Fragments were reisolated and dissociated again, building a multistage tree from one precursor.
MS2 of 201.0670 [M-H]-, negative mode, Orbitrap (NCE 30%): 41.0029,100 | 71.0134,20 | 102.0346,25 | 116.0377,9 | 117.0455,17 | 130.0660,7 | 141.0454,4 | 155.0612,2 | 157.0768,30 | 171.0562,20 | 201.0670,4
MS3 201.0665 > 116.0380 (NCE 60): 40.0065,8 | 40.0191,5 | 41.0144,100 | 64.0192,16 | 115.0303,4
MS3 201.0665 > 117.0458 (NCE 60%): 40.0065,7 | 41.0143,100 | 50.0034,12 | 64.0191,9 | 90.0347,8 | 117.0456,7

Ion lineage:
C11H9N2O2- -(C4H5O2)-> C7H4N2-
C11H9N2O2- -(C4H4O2)-> C7H5N2-
What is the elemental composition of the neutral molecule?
C11H10N2O2
Enter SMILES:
N#Cc1ccccc1N1CC(C(=O)O)C1
Molecule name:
1-(2-Cyanophenyl)azetidine-3-carboxylic acid
